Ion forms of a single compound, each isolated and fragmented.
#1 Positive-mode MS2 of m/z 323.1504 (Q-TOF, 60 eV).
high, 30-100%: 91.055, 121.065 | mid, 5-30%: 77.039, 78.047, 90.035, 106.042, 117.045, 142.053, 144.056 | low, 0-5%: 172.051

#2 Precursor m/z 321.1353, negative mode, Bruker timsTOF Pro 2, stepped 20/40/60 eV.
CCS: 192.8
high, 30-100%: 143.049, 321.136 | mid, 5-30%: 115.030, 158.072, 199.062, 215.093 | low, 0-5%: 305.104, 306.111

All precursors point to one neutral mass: 322.1431 from 323.1504 as [M+H]+; 322.1426 from 321.1353 as [M-H]-.
Formula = C18H18N4O2
Fragments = from the [M-H]- precursor, 305.104 C17H13N4O2-; 215.093 C11H11N4O-; 199.062 C10H7N4O-
Smiles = COc1cccc(CN(C)C(=O)c2ccc(-c3ncn[nH]3)cc2)c1
